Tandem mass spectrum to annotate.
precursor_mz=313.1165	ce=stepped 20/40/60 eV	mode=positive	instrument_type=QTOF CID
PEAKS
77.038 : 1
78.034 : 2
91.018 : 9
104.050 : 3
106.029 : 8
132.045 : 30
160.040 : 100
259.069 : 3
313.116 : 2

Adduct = [M+H]+
Formula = C15H15F3N2O2
Rdbe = 8
Groups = amide; benzene ring; trifluoromethyl
Smiles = FC(F)(F)CN(C(=O)c1cccc2oc(C)nc12)C1CCC1
